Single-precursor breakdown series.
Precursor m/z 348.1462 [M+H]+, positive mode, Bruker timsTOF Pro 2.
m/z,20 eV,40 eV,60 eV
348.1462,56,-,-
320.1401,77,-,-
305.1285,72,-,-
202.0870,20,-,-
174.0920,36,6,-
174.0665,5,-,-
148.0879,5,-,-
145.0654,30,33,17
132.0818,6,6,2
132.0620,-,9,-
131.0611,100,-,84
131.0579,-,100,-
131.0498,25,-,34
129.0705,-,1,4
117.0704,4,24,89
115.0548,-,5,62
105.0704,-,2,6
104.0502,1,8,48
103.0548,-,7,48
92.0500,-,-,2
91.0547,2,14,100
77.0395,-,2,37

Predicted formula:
C19H17N5O2
2D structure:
c1(C2(C)CC(=O)N(Cc3nnnn3-c3ccccc3)C2=O)ccccc1
